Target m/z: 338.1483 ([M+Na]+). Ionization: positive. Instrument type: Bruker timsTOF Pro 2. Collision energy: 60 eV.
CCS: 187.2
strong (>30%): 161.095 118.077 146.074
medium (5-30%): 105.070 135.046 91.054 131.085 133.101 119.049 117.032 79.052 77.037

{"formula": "C17H21N3O3", "name": "tert-butyl 3-{[(1-methyl-1H-pyrazol-5-yl)formamido]methyl}benzoate", "smiles": "Cn1nccc1C(=O)NCc1cccc(C(=O)OC(C)(C)C)c1"}
